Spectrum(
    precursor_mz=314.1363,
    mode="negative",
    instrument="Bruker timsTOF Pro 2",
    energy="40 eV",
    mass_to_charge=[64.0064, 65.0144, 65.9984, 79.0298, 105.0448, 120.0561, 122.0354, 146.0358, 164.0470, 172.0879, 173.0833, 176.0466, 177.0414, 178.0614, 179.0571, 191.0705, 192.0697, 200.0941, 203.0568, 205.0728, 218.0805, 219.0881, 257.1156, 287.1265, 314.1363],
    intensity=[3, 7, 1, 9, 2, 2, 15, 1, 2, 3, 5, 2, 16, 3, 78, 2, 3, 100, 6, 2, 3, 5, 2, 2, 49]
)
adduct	[M-H]-
formula	C14H17N7O2
smiles	Cc1nnc2n1CC(Nc1c(C#N)c(=O)n(C)c(=O)n1C)CC2
